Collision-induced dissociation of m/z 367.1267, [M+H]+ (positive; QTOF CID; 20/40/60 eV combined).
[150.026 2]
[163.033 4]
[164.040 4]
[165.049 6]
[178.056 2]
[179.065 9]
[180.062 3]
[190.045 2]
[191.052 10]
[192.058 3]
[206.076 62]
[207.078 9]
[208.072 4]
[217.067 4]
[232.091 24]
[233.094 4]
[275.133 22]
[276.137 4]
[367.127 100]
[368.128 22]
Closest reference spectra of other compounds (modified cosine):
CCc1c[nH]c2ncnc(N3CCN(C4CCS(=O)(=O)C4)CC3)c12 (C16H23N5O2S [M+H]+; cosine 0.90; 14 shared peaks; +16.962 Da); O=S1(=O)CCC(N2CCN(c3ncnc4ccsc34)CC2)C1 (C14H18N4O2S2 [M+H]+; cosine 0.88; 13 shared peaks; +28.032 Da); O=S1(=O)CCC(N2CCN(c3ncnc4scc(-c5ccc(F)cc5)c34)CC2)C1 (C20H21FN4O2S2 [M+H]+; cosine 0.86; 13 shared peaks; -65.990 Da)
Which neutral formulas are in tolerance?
C9H19F4N6O3P (+0.5 ppm), C15H22Cl2F2N4 (+1.3 ppm), C8H24ClFN8OS2 (+2.0 ppm), C16H22N4O2S2 (+2.7 ppm); 116 CHNOPSFCl formulas within 10 ppm
Formula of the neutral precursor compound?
C16H22N4O2S2
Main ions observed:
275.133 C14H19N4S+, 232.091 C12H14N3S+, 206.076 C10H12N3S+, 165.049 C8H9N2S+, 164.040 C8H8N2S+
Q: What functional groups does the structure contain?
sulfone; tertiary amine; piperazine; thiophene; pyrimidine
Assigned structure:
CCc1cc2c(N3CCN(C4CCS(=O)(=O)C4)CC3)ncnc2s1
